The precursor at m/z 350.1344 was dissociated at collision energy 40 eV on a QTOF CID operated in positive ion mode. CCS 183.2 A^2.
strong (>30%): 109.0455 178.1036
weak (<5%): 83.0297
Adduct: [M+H]+. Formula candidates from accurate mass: C11H20ClN7O4 (+1.7 ppm), C17H20FN3O2S (+3.1 ppm), C13H20FN3O7 (-4.0 ppm), C14H24NO7P (-5.5 ppm); 75 CHNOPSFCl formulas within 10 ppm. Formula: C17H20FN3O2S. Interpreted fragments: 178.1036 C11H13FN+; 109.0455 C7H6F+. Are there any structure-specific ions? 109.0455 = fluorobenzyl. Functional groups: amide, methoxy, tertiary amine, benzene ring, pyrrolidine, thiazole, aryl fluoride. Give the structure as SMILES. c1(COC)csc(NC(=O)C2CCCN2Cc2ccc(F)cc2)n1.
